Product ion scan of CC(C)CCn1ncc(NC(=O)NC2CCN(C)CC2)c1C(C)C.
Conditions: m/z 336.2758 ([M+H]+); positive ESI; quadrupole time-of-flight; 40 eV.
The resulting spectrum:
98.0970 = 1.000 C6H12N+; 222.1614 = 0.258 C12H20N3O+; 141.1031 = 0.143 C7H13N2O+; 115.1238 = 0.110 C6H15N2+; 196.1818 = 0.080 C11H22N3+; 152.0827 = 0.049 C7H10N3O+; 70.0659 = 0.037 C4H8N+; 96.0814 = 0.031 C6H10N+; 180.1140 = 0.028 C9H14N3O+; 194.1665 = 0.021 C11H20N3+; 154.1350 = 0.021 C8H16N3+
